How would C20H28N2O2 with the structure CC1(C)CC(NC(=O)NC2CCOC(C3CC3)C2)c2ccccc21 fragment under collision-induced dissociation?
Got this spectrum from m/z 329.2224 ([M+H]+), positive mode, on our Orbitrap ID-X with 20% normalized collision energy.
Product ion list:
strong (>30%): 74.0599 79.0541 81.0697 107.0854 205.1337 329.2225
medium (5-30%): 56.0494 61.0396 83.0490 125.0960 142.1226 145.1012
